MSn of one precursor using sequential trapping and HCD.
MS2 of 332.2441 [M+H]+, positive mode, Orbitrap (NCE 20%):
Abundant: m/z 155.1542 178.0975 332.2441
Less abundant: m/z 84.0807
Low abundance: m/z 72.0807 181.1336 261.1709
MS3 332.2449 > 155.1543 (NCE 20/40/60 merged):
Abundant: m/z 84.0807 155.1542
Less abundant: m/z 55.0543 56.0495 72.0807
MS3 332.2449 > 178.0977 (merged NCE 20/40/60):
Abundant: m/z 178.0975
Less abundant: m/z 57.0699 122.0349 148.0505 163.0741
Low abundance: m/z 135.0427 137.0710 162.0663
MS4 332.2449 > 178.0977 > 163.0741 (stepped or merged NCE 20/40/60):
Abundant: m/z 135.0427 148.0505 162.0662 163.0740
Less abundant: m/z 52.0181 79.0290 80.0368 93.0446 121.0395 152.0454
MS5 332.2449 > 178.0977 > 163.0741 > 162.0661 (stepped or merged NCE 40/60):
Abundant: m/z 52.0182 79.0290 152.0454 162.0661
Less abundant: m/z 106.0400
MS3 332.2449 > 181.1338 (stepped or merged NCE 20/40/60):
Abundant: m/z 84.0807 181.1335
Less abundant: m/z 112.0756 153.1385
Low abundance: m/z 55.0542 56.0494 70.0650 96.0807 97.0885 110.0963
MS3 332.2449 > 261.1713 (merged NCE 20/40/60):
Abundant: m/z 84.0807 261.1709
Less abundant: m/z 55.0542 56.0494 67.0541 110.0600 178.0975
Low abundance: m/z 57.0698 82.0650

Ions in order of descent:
C18H30N5O+ -(C9H11N3O)-> C9H19N2+
C18H30N5O+ -(C9H18N2)-> C9H12N3O+ -(CH3)-> C8H9N3O+ -(H)-> C8H8N3O+
C18H30N5O+ -(C8H13N3)-> C10H17N2O+
C18H30N5O+ -(C4H9N)-> C14H21N4O+
1. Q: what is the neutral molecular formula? C18H29N5O
2. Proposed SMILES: CC(C)(C)c1ncc(NC(=O)N2CCCC(N3CCCC3)C2)cn1
